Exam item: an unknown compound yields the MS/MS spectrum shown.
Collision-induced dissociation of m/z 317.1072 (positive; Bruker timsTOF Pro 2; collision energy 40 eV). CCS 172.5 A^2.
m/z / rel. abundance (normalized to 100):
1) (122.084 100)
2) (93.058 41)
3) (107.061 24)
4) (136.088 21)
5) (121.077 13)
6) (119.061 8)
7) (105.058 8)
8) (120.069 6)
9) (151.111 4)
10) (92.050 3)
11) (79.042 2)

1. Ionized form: [M+H]+
2. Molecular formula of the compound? C15H16N4O2S
3. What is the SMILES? N#Cc1ccc(S(=O)(=O)N(C)c2cccnc2N(C)C)cc1
